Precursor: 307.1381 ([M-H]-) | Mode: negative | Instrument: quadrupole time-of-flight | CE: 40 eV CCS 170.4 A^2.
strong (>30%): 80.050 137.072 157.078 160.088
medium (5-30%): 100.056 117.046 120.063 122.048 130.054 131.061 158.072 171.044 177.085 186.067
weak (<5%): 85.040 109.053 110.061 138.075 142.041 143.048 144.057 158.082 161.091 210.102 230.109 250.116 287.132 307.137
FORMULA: C15H18F2N4O
FRAGMENTS: 160.088 C9H10N3-, 158.072 C9H8N3-, 157.078 C7H10FN2O-, 137.072 C7H9N2O-, 80.050 C5H6N-
NAME: N-[(1H-1,3-benzodiazol-2-yl)methyl]-4,4-difluoro-N-methylpiperidine-1-carboxamide
SMILES: CN(Cc1nc2ccccc2[nH]1)C(=O)N1CCC(F)(F)CC1
